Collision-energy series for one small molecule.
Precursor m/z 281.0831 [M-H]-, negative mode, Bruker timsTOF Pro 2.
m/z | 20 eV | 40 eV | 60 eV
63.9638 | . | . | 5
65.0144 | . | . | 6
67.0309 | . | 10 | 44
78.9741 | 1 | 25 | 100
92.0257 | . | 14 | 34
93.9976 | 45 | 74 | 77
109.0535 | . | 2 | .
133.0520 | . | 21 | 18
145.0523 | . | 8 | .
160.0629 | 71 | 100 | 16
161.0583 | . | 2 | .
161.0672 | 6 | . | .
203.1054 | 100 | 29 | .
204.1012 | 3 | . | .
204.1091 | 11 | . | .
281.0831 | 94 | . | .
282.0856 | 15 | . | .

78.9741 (HNO2S-) becomes the base peak at high energy, while 203.1054 (C9H11N6-) holds that role at low energy.
Give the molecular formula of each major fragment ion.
203.1054 C9H11N6-; 160.0629 C7H6N5-; 133.0520 C6H5N4-; 93.9976 CH4NO2S-; 92.0257 C4H2N3-; 78.9741 HNO2S-; 67.0309 C3H3N2-
State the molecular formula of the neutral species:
C10H14N6O2S
Annotation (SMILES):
CS(=O)(=O)NCCNc1cncc(-n2cccn2)n1
Name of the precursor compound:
N-(2-{[6-(1H-pyrazol-1-yl)pyrazin-2-yl]amino}ethyl)methanesulfonamide
